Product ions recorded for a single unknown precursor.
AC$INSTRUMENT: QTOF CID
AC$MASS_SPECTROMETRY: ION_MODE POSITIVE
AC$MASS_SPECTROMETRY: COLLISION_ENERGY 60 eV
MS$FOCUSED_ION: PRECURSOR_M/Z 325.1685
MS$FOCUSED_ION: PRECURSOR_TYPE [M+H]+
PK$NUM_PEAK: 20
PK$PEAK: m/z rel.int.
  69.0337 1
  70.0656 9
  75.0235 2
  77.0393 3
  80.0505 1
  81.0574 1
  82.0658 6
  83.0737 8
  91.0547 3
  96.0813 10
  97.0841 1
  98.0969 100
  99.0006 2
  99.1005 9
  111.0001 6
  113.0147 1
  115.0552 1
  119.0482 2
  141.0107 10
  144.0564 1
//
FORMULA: C17H25ClN2O2
SMILES: CN1CCC(N(C)C(=O)CCCOc2ccccc2Cl)CC1
